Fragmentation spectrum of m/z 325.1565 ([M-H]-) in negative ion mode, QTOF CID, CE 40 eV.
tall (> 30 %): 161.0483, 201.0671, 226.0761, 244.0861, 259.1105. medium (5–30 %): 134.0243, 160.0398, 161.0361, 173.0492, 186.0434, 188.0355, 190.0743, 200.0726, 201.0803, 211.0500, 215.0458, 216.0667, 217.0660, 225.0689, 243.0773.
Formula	C19H22N2O3
Smiles	C1(C(=O)Nc2ccc(OC)cc2C(=O)NC2CC2)CC2C=CC1C2
